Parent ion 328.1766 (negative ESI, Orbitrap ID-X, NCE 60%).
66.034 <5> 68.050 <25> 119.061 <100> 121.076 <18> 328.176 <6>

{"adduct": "[M-H]-", "formula": "C17H23N5O2", "smiles": "Cn1nc(C2CCCOC2)cc1NC(=O)c1cnc2n1CCCC2"}
